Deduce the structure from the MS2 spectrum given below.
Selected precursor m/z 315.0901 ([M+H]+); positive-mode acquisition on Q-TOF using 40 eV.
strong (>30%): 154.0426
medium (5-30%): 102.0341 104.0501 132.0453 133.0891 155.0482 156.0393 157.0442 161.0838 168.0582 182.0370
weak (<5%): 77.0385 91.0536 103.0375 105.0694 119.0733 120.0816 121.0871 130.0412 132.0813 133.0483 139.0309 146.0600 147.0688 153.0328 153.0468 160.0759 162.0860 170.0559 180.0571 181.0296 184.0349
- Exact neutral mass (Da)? 314.0822
- m/z 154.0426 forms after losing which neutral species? C9H7NO2
- Elemental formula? C17H15ClN2O2
- Predicted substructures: amide, nitrile, benzene ring, aryl chloride
- Give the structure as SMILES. c1c(Cl)cc(C)c(NC(=O)COc2ccc(C#N)cc2)c1C
